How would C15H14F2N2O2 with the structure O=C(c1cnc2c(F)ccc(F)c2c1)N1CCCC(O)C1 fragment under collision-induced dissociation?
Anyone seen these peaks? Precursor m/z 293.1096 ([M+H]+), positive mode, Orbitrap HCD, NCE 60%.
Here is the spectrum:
82.0649 : 189
100.0755 : 111
146.0400 : 138
164.0305 : 217
164.0503 : 76
166.0462 : 695
182.0412 : 306
194.0411 : 1000
